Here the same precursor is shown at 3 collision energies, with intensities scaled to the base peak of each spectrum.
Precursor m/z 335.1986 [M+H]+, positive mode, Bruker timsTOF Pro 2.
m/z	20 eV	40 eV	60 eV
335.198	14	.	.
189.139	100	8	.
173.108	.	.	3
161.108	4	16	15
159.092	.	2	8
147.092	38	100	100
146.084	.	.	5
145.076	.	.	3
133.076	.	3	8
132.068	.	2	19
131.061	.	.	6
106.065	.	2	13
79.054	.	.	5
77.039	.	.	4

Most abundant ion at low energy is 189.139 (C12H17N2+); at high energy it is 147.092 (C9H11N2+).
Assign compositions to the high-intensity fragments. 189.139 C12H17N2+, 161.108 C10H13N2+, 147.092 C9H11N2+, 132.068 C8H8N2+, 106.065 C7H8N+
Deduce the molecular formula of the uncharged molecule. C19H22N6
Propose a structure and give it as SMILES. CC1CCN(C)c2ccccc2N1Cc1nnnn1-c1ccccc1
